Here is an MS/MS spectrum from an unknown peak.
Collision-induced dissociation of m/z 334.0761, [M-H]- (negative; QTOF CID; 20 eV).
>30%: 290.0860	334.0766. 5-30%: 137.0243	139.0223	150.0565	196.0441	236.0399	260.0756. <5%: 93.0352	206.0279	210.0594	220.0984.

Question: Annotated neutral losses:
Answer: CO2 (carbon dioxide) to 290.0860
Question: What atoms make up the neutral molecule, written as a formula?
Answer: C16H17NO5S
Question: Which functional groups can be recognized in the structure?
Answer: carboxylic acid, amide, furan, thiophene
Question: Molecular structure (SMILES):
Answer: Cc1oc(CN(C)C(=O)c2cc3c(s2)CCOC3)cc1C(=O)O
Question: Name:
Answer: 2-methyl-5-[(N-methyl-1-{4H,6H,7H-thieno[3,2-c]pyran-2-yl}formamido)methyl]furan-3-carboxylic acid
